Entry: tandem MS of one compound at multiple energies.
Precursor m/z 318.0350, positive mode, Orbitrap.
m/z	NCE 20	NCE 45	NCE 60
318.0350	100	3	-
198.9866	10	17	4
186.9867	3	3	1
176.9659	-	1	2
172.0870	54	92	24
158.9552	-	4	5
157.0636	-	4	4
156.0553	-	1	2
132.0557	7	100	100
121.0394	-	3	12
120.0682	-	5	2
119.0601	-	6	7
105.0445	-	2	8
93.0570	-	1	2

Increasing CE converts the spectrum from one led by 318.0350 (C13H13BrN5+) to one led by 132.0557 (C7H6N3+).
ADDUCT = [M+H]+
FRAGMENTS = 198.9866 C7H8BrN2+; 172.0870 C10H10N3+; 132.0557 C7H6N3+
FORMULA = C13H12BrN5
SMILES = N#Cc1ccc(N2CC(Cn3cc(Br)cn3)C2)nc1
